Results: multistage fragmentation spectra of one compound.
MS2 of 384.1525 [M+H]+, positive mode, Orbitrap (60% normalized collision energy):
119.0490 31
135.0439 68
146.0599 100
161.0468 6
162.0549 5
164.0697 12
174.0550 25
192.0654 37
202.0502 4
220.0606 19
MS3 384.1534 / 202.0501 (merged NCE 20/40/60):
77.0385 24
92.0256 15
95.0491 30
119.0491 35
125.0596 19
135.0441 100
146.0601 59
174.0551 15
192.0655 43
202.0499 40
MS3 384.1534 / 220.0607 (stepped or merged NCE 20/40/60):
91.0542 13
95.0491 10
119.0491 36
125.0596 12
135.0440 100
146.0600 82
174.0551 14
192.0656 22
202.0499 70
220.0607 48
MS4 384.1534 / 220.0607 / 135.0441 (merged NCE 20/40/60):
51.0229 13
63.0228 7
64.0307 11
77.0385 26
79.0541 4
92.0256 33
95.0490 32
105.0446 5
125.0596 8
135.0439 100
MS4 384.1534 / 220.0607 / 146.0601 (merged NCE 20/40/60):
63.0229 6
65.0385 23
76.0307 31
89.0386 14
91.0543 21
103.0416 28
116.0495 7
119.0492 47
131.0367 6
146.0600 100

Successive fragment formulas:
C18H21F3N3O3+, minus C7H13F3N2 gives C11H8NO3+
1. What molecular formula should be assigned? C18H20F3N3O3
2. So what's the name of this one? 5-(4-methoxyphenyl)-N-{[1-(2,2,2-trifluoroethyl)pyrrolidin-3-yl]methyl}-1,3-oxazole-4-carboxamide
3. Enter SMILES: c1cc(OC)ccc1-c1ocnc1C(=O)NCC1CCN(CC(F)(F)F)C1
